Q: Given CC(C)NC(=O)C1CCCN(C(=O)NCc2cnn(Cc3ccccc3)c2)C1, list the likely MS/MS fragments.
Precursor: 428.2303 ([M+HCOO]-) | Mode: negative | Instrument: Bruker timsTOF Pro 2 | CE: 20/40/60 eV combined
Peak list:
strong (>30%): 169.1345 382.2248
medium (5-30%): 100.0771 428.2299
Collision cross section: 201.6
